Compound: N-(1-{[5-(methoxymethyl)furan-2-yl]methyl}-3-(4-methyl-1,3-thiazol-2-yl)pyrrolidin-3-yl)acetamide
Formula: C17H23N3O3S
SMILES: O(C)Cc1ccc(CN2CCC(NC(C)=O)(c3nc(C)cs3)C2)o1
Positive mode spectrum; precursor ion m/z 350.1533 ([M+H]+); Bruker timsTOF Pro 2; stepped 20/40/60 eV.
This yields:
125.0601 999 C7H9O2+
97.0650 571 C6H9O+
226.1015 226 C10H16N3OS+
318.1271 224 C16H20N3O2S+
350.1533 203 C17H24N3O3S+
109.0763 195 C6H9N2+
67.0542 136 C5H7+
259.0900 121 C14H15N2OS+
Ion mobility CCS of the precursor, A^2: 181.9
